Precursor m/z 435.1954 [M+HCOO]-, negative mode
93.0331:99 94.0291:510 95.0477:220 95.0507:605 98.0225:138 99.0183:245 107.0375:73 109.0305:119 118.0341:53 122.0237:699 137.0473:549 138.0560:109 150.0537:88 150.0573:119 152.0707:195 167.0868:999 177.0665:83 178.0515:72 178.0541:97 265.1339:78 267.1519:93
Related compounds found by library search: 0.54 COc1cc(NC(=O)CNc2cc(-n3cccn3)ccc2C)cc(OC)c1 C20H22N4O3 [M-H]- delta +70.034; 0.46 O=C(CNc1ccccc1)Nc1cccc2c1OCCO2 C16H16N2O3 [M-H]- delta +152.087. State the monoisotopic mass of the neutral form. 390.1943. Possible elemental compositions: C15H29F3N2O6 (-1.5 ppm), C17H32ClN4O2P (+5.3 ppm), C18H31ClF4O2 (+6.0 ppm), C24H26N2O3 (+7.3 ppm); 82 CHNOPSFCl formulas within 10 ppm. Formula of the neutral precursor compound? C24H26N2O3. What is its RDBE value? 13. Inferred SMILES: C(=O)(NCC(=O)NCCC(c1ccccc1)c1ccccc1)c1cc(C)oc1C. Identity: 2-[(2,5-dimethylfuran-3-yl)formamido]-N-(3,3-diphenylpropyl)acetamide. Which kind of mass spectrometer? Bruker timsTOF Pro 2. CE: 60 eV. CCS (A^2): 205.3.
